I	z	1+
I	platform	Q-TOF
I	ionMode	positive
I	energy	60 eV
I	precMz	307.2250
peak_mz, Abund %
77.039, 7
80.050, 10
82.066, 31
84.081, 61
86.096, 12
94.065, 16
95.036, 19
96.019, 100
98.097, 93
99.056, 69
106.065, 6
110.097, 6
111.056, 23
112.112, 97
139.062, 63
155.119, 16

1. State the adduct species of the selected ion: [M+H]+
2. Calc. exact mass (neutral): 306.2168
3. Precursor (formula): C15H27N6O+
4. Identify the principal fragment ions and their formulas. 112.112 C7H14N+, 98.097 C6H12N+, 96.019 C3H2N3O+
5. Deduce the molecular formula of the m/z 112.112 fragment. C7H14N+
6. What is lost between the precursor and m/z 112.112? C8H13N5O
7. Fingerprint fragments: 84.081 = tetrahydropyridinium (piperidine type)
8. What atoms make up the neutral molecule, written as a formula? C15H26N6O
9. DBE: 6
10. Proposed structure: CC1CCN(CCNC(=O)c2cnnn2C2CCNCC2)C1
